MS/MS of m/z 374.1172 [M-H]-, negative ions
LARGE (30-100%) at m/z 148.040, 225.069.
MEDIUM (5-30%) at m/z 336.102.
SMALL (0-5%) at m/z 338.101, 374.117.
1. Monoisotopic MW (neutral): 375.1253
2. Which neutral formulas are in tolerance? C18H21N3O4S (-2.1 ppm), C18H27ClFNS2 (-3.4 ppm), C17H19FN5O2P (-4.2 ppm); 53 CHNOPSFCl formulas within 5 ppm
3. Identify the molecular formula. C18H21N3O4S
4. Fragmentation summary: 225.069 C10H13N2O2S-, 148.040 C8H6NO2-
5. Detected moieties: amide, methoxy, sulfonamide, benzene ring, pyridine
6. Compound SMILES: CCNS(=O)(=O)c1ccc2c(c1)N(C(=O)Cc1ccc(OC)cn1)CC2
7. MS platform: Orbitrap ID-X
8. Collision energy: NCE 20
